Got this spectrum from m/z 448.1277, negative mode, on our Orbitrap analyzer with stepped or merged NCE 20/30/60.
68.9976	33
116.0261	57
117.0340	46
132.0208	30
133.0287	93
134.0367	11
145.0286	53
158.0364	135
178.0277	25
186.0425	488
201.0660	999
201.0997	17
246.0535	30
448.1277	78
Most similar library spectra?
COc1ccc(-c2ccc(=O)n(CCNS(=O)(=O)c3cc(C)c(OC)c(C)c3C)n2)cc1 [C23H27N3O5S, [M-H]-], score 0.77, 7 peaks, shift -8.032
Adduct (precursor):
[M-H]-
Composition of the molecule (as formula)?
C22H19F4N3O3
Putative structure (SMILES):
COc1ccc(-c2ccc(=O)n(CCCC(=O)Nc3ccc(F)c(C(F)(F)F)c3)n2)cc1
